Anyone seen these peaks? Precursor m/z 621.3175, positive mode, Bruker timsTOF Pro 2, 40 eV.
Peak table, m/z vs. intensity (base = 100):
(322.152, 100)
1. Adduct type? [2M+Na]+
2. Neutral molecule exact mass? 299.1634
3. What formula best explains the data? C17H21N3O2
4. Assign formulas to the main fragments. 322.152 C17H21N3NaO2+
